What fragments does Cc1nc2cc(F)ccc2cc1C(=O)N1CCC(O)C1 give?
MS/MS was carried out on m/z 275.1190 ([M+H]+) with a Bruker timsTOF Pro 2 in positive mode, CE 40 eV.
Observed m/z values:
133.0458 23
160.0564 100 C10H7FN+
162.0720 5 C10H9FN+
188.0513 40 C11H7FNO+
190.0670 16 C11H9FNO+
